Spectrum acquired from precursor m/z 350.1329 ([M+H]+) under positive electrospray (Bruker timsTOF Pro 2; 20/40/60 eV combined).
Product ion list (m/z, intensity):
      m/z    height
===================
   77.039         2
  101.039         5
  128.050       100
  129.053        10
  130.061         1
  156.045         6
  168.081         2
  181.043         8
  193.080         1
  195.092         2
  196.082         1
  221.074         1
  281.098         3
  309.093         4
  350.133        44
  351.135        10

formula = C20H19N3OS
rdbe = 13
smiles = C=CCN(C(=O)c1ccc2ccccc2n1)c1nc2c(s1)CCCC2
